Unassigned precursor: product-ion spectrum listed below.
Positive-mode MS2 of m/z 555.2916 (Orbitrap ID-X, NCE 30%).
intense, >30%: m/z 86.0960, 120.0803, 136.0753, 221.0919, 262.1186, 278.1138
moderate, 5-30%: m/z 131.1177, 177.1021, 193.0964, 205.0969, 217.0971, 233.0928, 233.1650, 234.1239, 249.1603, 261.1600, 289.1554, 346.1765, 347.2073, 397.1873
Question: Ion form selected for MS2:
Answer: [M+H]+
Question: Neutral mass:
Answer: 554.2853
Question: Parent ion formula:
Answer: C28H39N6O6+
Question: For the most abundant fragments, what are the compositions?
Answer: 278.1138 C13H16N3O4+, 136.0753 C8H10NO+, 120.0803 C8H10N+
Question: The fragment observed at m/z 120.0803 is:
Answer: C8H10N+
Question: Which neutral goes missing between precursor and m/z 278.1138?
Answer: C15H23N3O2
Question: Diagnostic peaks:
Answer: 136.0753 = tyrosine immonium; 120.0803 = phenylalanine immonium; 86.0960 = leucine/isoleucine immonium
Question: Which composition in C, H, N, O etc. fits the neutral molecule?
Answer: C28H38N6O6
Question: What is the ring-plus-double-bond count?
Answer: 13
Question: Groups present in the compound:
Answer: amide, phenol, primary amine, benzene ring
Question: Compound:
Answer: Leu-Enkephalin amide
Question: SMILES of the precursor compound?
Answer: C(C(C)C)C(NC(=O)C(Cc1ccccc1)NC(=O)CNC(=O)CNC(=O)C(N)Cc1ccc(O)cc1)C(N)=O
